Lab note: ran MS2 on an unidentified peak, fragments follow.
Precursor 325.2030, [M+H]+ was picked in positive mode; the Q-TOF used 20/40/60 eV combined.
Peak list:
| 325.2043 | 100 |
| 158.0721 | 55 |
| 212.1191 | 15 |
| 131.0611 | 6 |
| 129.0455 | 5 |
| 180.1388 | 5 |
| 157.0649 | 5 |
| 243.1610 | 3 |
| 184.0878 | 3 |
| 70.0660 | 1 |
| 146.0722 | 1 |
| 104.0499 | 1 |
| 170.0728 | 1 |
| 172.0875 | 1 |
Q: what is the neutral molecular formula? C19H24N4O. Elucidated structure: C=CCCC(=O)N(C)C1CCN(c2ncnc3ccccc23)CC1.
